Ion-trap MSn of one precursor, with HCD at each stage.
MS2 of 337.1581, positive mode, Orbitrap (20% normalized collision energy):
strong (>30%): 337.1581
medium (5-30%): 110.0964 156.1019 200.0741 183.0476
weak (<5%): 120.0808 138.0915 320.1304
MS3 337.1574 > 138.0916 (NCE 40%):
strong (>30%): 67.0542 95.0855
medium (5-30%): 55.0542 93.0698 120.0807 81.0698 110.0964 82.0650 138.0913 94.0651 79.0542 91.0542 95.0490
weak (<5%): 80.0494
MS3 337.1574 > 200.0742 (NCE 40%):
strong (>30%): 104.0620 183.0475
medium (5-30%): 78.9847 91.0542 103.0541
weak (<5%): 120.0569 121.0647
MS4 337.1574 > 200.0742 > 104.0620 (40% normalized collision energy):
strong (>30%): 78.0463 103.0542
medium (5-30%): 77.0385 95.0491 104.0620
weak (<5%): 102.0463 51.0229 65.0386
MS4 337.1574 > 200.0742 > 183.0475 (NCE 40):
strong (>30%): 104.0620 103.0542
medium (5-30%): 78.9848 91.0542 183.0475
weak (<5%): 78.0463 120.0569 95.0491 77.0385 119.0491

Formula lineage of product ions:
C17H25N2O3S+ -(C9H13NO2S)-> C8H12NO+
C17H25N2O3S+ -(C8H11NO)-> C9H14NO2S+ -(CH6NO2S)-> C8H8+
C17H25N2O3S+ -(C8H11NO)-> C9H14NO2S+ -(H3N)-> C9H11O2S+
1. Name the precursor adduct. [M+H]+
2. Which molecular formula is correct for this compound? C17H24N2O3S
3. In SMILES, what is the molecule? N(CCc1ccccc1S(C)(=O)=O)C(=O)C12CCCC1NCC2
